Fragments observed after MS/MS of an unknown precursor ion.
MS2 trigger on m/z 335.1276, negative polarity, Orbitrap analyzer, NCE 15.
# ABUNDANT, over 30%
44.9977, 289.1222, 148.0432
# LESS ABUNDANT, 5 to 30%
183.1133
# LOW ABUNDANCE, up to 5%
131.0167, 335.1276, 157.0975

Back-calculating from [M+HCOO]-, 335.1276 - 44.9982 yields a neutral mass of 290.1294 Da.
14 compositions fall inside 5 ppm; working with C12H22N2O4S (-2.2 ppm; RDBE 3).
Peak-by-peak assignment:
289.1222 C12H21N2O4S-, loss of formic acid from the adduct (CH2O2)
183.1133 C9H15N2O2-, loss of C4H8O4S
148.0432 C5H10NO2S-, loss of C8H13NO4
Cleaved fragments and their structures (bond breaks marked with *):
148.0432 *N1CCS(=O)(=O)CC1C
Spectrum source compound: COC1(CNC(=O)N2CCS(=O)(=O)CC2C)CCC1, C12H22N2O4S.
